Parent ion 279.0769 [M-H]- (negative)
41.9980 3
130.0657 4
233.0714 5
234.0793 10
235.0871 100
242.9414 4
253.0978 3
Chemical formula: C16H12N2O3. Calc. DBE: 12. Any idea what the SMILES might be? Cc1ccc(-c2noc(-c3ccc(C(=O)O)cc3)n2)cc1. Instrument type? Orbitrap ID-X. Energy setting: NCE 30%.
